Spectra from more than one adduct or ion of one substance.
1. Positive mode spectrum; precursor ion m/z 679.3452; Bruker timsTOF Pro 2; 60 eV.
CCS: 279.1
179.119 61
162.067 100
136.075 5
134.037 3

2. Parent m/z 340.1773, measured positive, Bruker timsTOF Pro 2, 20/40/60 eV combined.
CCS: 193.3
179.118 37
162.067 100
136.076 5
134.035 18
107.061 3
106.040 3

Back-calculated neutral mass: 339.1690 from 679.3452 as [2M+H]+, 339.1700 from 340.1773 as [M+H]+.
Question: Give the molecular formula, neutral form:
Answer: C18H21N5O2
Question: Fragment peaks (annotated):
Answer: from the [2M+H]+ precursor, 179.119 C10H15N2O+; 162.067 C8H8N3O+; 136.075 C8H10NO+; 134.037 C6H4N3O+
Question: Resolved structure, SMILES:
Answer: O=C(Nc1cnc(C2CC2)nc1)N1CCN(c2ccc(O)cc2)CC1
Question: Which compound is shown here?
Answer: N-(2-cyclopropylpyrimidin-5-yl)-4-(4-hydroxyphenyl)piperazine-1-carboxamide
